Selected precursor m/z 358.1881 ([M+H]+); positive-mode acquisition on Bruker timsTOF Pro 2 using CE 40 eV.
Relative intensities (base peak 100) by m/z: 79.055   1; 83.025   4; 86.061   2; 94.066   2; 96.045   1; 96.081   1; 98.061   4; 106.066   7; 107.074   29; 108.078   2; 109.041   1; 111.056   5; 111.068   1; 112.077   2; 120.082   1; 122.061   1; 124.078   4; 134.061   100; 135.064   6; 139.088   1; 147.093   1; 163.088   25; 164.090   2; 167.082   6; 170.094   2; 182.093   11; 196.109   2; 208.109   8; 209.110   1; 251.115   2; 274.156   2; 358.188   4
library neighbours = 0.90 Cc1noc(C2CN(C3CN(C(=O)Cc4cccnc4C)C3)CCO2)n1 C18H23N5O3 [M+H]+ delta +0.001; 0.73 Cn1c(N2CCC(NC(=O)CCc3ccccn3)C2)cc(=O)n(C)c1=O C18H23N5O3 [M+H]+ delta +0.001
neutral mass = 357.1801
formula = C18H23N5O3
precursor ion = C18H24N5O3+
fragments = 163.088 C9H11N2O+, 134.061 C8H8NO+, 107.074 C7H9N+
smiles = Cc1noc(C2CN(C3CN(C(=O)Cc4ccncc4C)C3)CCO2)n1
